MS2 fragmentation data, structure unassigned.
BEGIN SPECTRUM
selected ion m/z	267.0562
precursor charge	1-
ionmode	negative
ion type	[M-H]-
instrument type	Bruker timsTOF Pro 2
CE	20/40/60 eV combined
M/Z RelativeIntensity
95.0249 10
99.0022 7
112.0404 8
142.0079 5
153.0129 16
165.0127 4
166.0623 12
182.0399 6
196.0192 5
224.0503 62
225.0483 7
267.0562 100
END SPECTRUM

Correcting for [M-H]-, the parent compound comes out at 267.0562 + 1.0073 = 268.0635 Da.
33 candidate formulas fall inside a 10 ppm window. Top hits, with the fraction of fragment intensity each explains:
C10H12N4O3S +1.7 ppm, 100%
C7H13FN4O4S -2.5 ppm, 94%
C7H10F2N4O5 +5.8 ppm, 90%
C10H12N4O3S explains the most fragment signal, so it is taken as the formula (+1.7 ppm, 7 rings plus double bonds).
The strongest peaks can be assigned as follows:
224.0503 C9H10N3O2S-, loss of isocyanic acid (CHNO)
196.0192 C7H6N3O2S-, loss of C3H5NO
182.0399 C7H8N3OS-, loss of C3H3NO2
165.0127 C7H5N2OS-, loss of C3H6N2O2
153.0129 C6H5N2OS-, loss of C4H6N2O2
142.0079 C4H4N3OS-, loss of C6H7NO2
112.0404 C5H6NO2-, loss of C5H5N3OS
99.0022 C3H3N2S-, loss of C7H8N2O3
95.0249 C4H3N2O-, loss of C6H8N2O2S
Here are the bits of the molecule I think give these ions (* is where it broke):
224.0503 *c1csc(NC(=O)C2CN(C(C)=O)C2)n1
182.0399 *c1csc(NC(=O)C2CN(*)C2)n1
142.0079 *Nc1nc(C(N)=O)cs1
112.0404 *C(=O)C1CN(C(*)=O)C1
So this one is 2-(1-acetylazetidine-3-amido)-1,3-thiazole-4-carboxamide, C10H12N4O3S, with SMILES CC(=O)N1CC(C(=O)Nc2nc(C(N)=O)cs2)C1.
